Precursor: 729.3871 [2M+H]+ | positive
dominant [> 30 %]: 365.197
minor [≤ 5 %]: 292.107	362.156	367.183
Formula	C21H24N4O2
Fragments	365.197 C21H25N4O2+
Smiles	CCN(CC)C(=O)c1cccc(NC(=O)C(C)n2cnc3ccccc32)c1
Name	3-[2-(1H-1,3-benzodiazol-1-yl)propanamido]-N,N-diethylbenzamide
Instrument	Bruker timsTOF Pro 2
Collision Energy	40 eV
Ccs	262.9
